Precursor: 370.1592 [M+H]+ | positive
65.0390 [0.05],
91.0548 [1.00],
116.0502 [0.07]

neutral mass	369.1511
formula	C20H23N3O2S
precursor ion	C20H24N3O2S+
diagnostic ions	91.0548 = benzyl/tropylium
smiles	CC1CN(Cc2ccc(C#N)cc2)CCN1S(=O)(=O)Cc1ccccc1
name	4-[(3-methyl-4-phenylmethanesulfonylpiperazin-1-yl)methyl]benzonitrile
instrument	Bruker timsTOF Pro 2
collision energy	60 eV
ccs	192.5
